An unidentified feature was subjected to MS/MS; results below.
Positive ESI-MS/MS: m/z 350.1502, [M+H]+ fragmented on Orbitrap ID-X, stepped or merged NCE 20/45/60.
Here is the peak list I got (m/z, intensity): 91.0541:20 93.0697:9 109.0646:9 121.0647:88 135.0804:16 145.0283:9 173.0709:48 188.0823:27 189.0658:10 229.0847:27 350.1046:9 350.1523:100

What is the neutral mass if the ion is [M+H]+? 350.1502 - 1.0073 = 349.1429 Da.
Mass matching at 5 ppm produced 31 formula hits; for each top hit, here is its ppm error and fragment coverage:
C20H19N3O3 +0.8 ppm, 100%
C17H20FN3O4 -2.5 ppm, 100%
C15H20ClN7O +3.3 ppm, 100%
Fragment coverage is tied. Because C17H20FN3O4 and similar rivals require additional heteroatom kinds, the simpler C20H19N3O3 is chosen (+0.8 ppm; RDBE 13).
Annotated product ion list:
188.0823 C10H10N3O+, loss of C10H10O2
173.0709 C10H9N2O+, loss of C10H11NO2
135.0804 C9H11O+, loss of C11H9N3O2
121.0647 C8H9O+, loss of C12H11N3O2
91.0541 C7H7+, loss of C13H13N3O3; benzyl/tropylium
Substructures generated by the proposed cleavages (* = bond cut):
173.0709 *c1noc(CCc2ccccc2*)n1
135.0804 *CCc1ccccc1OC
121.0647 *Cc1ccccc1OC
91.0541 *Cc1ccccc1*
The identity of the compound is CCc1nc2cc(-c3noc(CCc4ccccc4OC)n3)ccc2o1, formula C20H19N3O3.
